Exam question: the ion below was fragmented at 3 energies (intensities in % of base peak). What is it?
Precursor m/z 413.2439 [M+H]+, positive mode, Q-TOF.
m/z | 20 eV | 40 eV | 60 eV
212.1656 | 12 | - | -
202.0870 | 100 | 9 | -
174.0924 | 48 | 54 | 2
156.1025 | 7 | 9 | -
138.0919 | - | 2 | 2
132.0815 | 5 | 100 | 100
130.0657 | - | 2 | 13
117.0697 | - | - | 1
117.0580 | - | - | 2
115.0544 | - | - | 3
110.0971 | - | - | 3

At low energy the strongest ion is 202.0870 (C12H12NO2+), but at high energy 132.0815 (C9H10N+) outgrows it.
1. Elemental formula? C24H32N2O4
2. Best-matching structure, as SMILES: C(=O)(C1Cc2ccccc2CN1C(C)=O)N1CC2CCCC2(C(=O)OC(C)(C)C)C1
